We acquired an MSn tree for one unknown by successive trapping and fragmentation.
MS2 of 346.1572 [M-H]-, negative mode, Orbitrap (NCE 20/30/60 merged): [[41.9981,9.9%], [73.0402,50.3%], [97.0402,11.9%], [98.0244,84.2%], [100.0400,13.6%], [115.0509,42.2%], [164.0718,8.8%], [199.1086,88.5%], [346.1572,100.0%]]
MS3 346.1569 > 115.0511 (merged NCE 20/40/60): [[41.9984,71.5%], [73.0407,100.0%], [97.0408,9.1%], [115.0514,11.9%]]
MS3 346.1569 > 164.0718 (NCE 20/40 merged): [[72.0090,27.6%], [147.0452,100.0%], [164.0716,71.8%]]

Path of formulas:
C18H21FN3O3- -(C14H14FNO)-> C4H7N2O2-
C18H21FN3O3- -(C9H11FN2O)-> C9H10NO2-
- Elemental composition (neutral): C18H22FN3O3
- Structure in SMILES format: c1cc2c(CC(NC(C)=O)C(=O)N3CCC(CO)C3)c[nH]c2cc1F
